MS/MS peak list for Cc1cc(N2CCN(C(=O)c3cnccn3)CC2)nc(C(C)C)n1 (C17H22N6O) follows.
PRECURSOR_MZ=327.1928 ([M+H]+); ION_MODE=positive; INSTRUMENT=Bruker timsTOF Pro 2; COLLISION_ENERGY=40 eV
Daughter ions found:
176.0825:100 327.1933:99 178.1345:75 79.0286:31 107.0243:25 150.0667:25 146.0716:11 284.1510:10
Ion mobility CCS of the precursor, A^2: 185.8
